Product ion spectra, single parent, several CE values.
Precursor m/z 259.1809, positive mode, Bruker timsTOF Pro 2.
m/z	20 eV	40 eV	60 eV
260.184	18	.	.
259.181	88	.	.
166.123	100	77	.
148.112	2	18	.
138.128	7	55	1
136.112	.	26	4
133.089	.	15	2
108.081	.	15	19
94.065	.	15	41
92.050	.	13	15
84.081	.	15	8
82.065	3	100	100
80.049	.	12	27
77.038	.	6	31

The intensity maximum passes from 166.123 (C10H16NO+) at low energy to 82.065 (C5H8N+) at high energy.
ADDUCT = [M+H]+
FRAGMENTS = 166.123 C10H16NO+, 148.112 C10H14N+, 138.128 C9H16N+, 136.112 C9H14N+, 133.089 C9H11N+, 108.081 C7H10N+, 94.065 C6H8N+, 92.050 C6H6N+
FORMULA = C16H22N2O
SMILES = C1CN(CC(=C)C)CCC1C(=O)Nc1ccccc1
